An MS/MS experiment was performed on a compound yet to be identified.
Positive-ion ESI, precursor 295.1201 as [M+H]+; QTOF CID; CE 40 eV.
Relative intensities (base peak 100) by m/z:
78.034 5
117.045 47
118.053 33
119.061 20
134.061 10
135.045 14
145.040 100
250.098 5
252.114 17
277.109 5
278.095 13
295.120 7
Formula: C16H14N4O2
Name: N-(4-carbamoyl-3-methylphenyl)imidazo[1,2-a]pyridine-6-carboxamide
Smiles: Cc1cc(NC(=O)c2ccc3nccn3c2)ccc1C(N)=O
